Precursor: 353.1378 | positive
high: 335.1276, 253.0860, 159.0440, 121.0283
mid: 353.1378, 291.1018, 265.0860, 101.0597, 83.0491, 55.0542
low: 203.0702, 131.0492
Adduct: [M+H]+
Candidate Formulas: C21H20O5 (-1.6 ppm), C14H17FN6O4 (+2.8 ppm), C11H22Cl2N8O (+3.3 ppm), C16H23F3O3S (-4.2 ppm); 42 CHNOPSFCl formulas within 5 ppm
Formula: C21H20O5
Smiles: C#CCOc1ccc(C(=O)c2ccc(OCCCCC(=O)O)cc2)cc1
Name: 5-(4-(4-(Prop-2-yn-1-yloxy)benzoyl)phenoxy)pentanoic acid
Instrument: Orbitrap ID-X
Collision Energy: NCE 30%
